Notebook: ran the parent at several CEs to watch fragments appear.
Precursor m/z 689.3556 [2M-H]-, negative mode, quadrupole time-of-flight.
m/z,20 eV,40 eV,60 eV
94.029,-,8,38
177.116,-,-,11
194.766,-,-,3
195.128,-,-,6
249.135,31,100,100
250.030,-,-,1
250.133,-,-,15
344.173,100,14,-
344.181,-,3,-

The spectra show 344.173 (C17H22N5O3-) as the strongest signal at low energy, with 249.135 (C12H17N4O2-) taking its place at high energy.
Formula	C17H23N5O3
Smiles	CCCc1n[nH]c(C2CN(C(=O)CCn3ccccc3=O)CCO2)n1
